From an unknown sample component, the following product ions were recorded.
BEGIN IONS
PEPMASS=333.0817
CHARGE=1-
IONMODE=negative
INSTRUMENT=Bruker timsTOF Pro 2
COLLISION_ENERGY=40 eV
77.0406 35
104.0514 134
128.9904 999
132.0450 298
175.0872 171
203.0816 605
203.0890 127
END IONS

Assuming [M-H]-, subtracting the adduct gives 333.0817 + 1.0073 = 334.0890 Da for the neutral.
Mass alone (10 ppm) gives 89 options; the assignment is C17H16ClFN2O2, error +1.6 ppm, RDBE 10.
Fragment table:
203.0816 C11H11N2O2-, loss of C6H4ClF
175.0872 C10H11N2O-, loss of C7H4ClFO
132.0450 C8H6NO-, loss of C9H9ClFNO
128.9904 C6H3ClF-, loss of C11H12N2O2
Give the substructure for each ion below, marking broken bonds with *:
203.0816 *C(=O)NCc1cccc(C(=O)NCC)c1
175.0872 *NCc1cccc(C(=O)NCC)c1
128.9904 *c1cc(Cl)ccc1F
Result: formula C17H16ClFN2O2, SMILES CCNC(=O)c1cccc(CNC(=O)c2cc(Cl)ccc2F)c1
